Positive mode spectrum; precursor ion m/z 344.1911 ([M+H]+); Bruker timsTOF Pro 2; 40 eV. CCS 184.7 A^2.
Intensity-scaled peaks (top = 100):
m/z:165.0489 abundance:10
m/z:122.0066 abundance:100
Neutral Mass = 343.1831
Candidate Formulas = C18H25N5S (+2.2 ppm), C14H30FNO5S (+2.8 ppm), C14H31ClFN3OS (-6.5 ppm), C15H31F2NOS2 (+6.7 ppm), C17H24F3N3O (-9.7 ppm); 35 CHNOPSFCl formulas within 10 ppm
Formula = C18H25N5S
Precursor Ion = C18H26N5S+
Rdbe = 9
Smiles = CN(Cc1ccc(C#N)s1)CC1CCCN(C)C1c1cnn(C)c1
